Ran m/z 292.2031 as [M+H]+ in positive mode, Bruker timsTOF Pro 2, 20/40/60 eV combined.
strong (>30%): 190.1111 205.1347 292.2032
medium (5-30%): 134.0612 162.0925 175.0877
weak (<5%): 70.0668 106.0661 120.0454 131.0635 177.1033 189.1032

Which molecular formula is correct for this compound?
C16H25N3O2
Identify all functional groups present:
amide, methoxy, tertiary amine, aniline nitrogen, benzene ring, piperazine
Assigned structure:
C(=O)(CCN1CCN(c2ccccc2OC)CC1)NCC
